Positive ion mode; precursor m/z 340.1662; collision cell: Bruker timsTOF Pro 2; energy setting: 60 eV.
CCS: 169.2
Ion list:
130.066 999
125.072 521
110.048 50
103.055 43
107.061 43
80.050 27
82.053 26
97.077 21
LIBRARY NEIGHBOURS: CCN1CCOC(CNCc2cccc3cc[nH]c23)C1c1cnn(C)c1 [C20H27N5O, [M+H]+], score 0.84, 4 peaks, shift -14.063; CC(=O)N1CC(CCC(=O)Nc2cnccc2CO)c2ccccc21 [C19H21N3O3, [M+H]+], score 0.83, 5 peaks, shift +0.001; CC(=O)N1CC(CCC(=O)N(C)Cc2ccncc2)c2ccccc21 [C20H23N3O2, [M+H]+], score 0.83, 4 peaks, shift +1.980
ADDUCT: [M+H]+
CANDIDATE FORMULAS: C11H23ClFN7O2 (+1.0 ppm), C19H21N3O3 (+1.9 ppm), C16H28ClF2NS (-2.9 ppm), C16H25ClF3NO (+3.7 ppm), C14H22ClN7O (+4.4 ppm); 44 CHNOPSFCl formulas within 10 ppm
FORMULA: C19H21N3O3
FRAGMENTS: 130.066 C9H8N+, 125.072 C6H9N2O+, 110.048 C5H6N2O+
SMILES: C(CC1CN(C(C)=O)c2ccccc21)C(=O)Nc1cccn(C)c1=O
